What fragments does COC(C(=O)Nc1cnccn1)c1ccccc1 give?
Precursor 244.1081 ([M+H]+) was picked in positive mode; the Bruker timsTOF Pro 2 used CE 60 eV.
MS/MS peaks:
77.0386(100) "C6H5+"
80.0369(6) "C4H4N2+"
81.0449(22) "C4H5N2+"
89.0387(18) "C7H5+"
91.0545(78) "C7H7+"
93.0697(3) "C7H9+"
101.0380(4) "C8H5+"
103.0546(8) "C8H7+"
104.0487(15) "C7H6N+"
105.0340(84) "C7H5O+"
116.0496(14) "C8H6N+"
121.0651(15) "C8H9O+"
128.0500(14) "C9H6N+"
129.0579(7) "C9H7N+"
130.0649(8) "C9H8N+"
140.0500(6)
155.0599(4)
156.0690(3)
182.0712(38) "C11H8N3+"
183.0805(9)
Ion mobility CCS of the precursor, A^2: 161.2
